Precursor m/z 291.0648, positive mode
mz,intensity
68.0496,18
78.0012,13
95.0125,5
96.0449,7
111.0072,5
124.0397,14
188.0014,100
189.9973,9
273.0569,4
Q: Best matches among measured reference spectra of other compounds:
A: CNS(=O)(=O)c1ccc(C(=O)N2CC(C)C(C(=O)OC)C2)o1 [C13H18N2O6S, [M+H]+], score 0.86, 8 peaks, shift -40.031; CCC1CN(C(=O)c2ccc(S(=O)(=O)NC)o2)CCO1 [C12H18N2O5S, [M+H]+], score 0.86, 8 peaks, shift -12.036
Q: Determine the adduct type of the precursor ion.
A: [M+H]+
Q: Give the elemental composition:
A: C10H14N2O6S
Q: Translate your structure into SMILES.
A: CNS(=O)(=O)c1ccc(C(=O)NCCCC(=O)O)o1
Q: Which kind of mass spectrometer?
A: Bruker timsTOF Pro 2
Q: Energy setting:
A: stepped 20/40/60 eV
Q: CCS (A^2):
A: 166.4
